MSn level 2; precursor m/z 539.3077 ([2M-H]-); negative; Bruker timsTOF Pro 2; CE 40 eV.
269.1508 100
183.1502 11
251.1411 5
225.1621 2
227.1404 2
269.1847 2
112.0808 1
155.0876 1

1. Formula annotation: C13H22N2O4
2. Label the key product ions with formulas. 269.1508 C13H21N2O4-, 251.1411 C13H19N2O3-, 183.1502 C10H19N2O-
3. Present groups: carboxylic acid; amide; pyrrolidine
4. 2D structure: CC(=O)N1CCCC1C(=O)NC(C)(C)CCC(=O)O
5. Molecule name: 4-[(1-acetylpyrrolidin-2-yl)formamido]-4-methylpentanoic acid
